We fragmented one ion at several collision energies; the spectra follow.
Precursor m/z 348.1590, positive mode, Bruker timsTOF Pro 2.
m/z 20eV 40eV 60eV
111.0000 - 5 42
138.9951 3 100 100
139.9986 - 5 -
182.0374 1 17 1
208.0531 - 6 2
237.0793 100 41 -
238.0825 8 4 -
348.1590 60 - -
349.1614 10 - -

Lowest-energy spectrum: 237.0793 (C12H14ClN2O+) on top. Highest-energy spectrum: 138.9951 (C7H4ClO+) on top.
ADDUCT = [M+H]+
FRAGMENTS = 237.0793 C12H14ClN2O+, 182.0374 C9H9ClNO+, 138.9951 C7H4ClO+, 111.0000 C6H4Cl+
FORMULA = C17H22ClN5O
SMILES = CCn1c(C)nnc1CN1CCN(C(=O)c2ccc(Cl)cc2)CC1
